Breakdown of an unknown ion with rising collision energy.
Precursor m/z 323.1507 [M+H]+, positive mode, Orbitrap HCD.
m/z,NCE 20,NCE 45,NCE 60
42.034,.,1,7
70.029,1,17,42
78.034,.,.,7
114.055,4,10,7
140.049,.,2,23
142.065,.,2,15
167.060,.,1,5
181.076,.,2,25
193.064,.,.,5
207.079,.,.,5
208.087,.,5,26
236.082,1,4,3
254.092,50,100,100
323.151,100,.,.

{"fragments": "208.087 C13H10N3+, 70.029 C3H4NO+", "formula": "C18H18N4O2", "smiles": "Cc1cc(-c2ccccc2)nc2cc(C(=O)N3CCOCC3)nn12", "name": "7-methyl-2-(4-morpholinylcarbonyl)-5-phenylpyrazolo[1,5-a]pyrimidine"}
